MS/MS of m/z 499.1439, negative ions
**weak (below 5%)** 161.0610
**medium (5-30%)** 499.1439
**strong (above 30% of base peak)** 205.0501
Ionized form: [M-H]-
Q: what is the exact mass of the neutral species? 500.1530
Formula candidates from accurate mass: C19H25F5N4O4S (-1.0 ppm), C18H32F4O7S2 (-2.8 ppm), C31H16N8 (+2.8 ppm), C22H28O13 (-3.6 ppm), C14H30ClFN4O12 (-4.2 ppm); 227 CHNOPSFCl formulas within 5 ppm
Empirical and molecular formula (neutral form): C22H28O13
Main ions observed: 205.0501 C11H9O4-
What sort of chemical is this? Organic oxygen compounds > Organooxygen compounds > Carbohydrates and carbohydrate conjugates
Propose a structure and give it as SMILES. O=C(O)CCc1cc2ccoc2cc1OC1OC(COC2OCC(O)(CO)C2O)C(O)C(O)C1O
Instrument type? Orbitrap ID-X
Which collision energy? 20% (normalized)
